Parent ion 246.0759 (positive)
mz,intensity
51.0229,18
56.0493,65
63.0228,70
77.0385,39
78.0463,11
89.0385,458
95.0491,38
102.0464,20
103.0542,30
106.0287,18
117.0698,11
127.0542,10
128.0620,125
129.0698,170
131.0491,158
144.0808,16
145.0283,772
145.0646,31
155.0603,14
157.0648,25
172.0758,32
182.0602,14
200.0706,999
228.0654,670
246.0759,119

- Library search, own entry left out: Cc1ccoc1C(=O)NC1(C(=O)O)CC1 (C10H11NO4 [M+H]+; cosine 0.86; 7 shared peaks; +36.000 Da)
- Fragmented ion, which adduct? [M+H]+
- Which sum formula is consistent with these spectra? C13H11NO4
- Rings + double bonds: 9
- 2D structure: O=C(NC1(C(=O)O)CC1)c1cc2ccccc2o1
- Instrument: Orbitrap ID-X, MSn scans merged into one pseudo-MS2
- Which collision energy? NCE 15/20/40/60 merged
